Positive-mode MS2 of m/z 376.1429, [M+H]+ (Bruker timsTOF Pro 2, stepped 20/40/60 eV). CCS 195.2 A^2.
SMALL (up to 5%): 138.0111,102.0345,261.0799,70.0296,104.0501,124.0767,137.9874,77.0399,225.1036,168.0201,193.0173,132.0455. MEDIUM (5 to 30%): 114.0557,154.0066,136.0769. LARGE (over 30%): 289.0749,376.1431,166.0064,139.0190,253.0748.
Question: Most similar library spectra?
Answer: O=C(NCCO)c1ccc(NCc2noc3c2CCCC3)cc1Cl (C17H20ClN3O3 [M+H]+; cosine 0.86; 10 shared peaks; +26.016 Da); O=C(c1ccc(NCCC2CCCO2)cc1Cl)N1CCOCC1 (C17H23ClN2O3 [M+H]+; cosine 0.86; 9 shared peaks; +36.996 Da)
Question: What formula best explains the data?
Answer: C19H22ClN3O3
Question: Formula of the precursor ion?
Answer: C19H23ClN3O3+
Question: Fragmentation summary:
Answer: 289.0749 C15H14ClN2O2+; 253.0748 C12H14ClN2O2+; 166.0064 C8H5ClNO+; 154.0066 C7H5ClNO+; 138.0111 C7H5ClN+; 136.0769 C8H10NO+; 114.0557 C5H8NO2+; 102.0345 C7H4N+
Question: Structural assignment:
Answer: O=C(c1ccc(NCc2noc3c2CCCC3)cc1Cl)N1CCOCC1
Question: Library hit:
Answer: 3-chloro-4-(morpholine-4-carbonyl)-N-[(4,5,6,7-tetrahydro-1,2-benzoxazol-3-yl)methyl]aniline
